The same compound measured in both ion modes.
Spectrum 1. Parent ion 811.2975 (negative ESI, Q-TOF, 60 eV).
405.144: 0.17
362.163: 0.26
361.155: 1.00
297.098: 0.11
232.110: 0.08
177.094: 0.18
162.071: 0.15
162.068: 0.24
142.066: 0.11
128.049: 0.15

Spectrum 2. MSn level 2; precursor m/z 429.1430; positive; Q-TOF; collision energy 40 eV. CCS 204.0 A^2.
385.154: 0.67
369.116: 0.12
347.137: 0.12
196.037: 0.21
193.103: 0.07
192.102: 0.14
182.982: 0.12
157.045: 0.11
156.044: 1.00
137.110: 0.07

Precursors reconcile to 406.1524 from 811.2975 as [2M-H]-; 406.1538 from 429.1430 as [M+Na]+.
FORMULA: C23H22N2O5
FRAGMENTS: from the [2M-H]- precursor, 361.155 C22H21N2O3-, 177.094 C11H13O2-, 142.066 C10H8N-, 128.049 C9H6N-
SMILES: COc1cc2c(cc1OC)C(CC(=O)O)N(C(=O)c1cccc3cccnc13)CC2
